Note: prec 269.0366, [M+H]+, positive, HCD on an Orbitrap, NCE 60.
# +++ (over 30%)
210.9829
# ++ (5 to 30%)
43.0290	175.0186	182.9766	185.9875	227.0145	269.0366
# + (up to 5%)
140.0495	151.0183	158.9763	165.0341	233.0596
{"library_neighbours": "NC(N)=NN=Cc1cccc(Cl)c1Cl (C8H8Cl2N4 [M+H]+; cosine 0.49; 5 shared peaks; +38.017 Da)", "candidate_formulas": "C16H9ClO2 (+0.8 ppm), C7H10F5O3P (+2.1 ppm), C12H10FO4P (-2.8 ppm), C7H13N2O5PS (+3.9 ppm), C11H10Cl2N4 (+4.0 ppm); 20 CHNOPSFCl formulas within 5 ppm", "formula": "C11H10Cl2N4", "name": "Metoprine", "smiles": "Cc1nc(N)nc(N)c1-c1ccc(Cl)c(Cl)c1"}
